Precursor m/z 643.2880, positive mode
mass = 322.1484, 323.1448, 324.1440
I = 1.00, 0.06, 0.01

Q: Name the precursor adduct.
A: [2M+H]+
Q: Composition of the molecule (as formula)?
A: C15H17F2N5O
Q: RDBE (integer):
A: 9
Q: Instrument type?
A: Bruker timsTOF Pro 2
Q: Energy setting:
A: 20 eV
Q: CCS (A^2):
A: 245.2
